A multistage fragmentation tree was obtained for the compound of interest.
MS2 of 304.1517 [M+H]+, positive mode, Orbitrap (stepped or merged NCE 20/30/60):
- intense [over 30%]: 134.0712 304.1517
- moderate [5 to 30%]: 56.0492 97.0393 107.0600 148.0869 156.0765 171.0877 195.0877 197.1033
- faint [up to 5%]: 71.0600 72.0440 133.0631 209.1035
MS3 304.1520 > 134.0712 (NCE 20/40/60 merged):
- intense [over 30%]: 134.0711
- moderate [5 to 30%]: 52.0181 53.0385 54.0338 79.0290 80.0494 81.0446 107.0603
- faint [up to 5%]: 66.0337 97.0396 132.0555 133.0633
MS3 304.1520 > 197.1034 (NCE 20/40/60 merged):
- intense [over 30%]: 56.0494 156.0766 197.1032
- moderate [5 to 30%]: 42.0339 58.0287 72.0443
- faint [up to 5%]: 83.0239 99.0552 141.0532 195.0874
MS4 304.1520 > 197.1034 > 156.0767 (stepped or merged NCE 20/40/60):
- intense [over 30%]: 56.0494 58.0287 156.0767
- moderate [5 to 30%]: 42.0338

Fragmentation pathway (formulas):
C13H18N7O2+ -(C6H10N4O2)-> C7H8N3+
C13H18N7O2+ -(C5H5N3)-> C8H13N4O2+ -(C2H3N)-> C6H10N3O2+
FORMULA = C13H17N7O2
SMILES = n1c(OC)nc(OC)nc1N(C)C1CN(c2cnccn2)C1
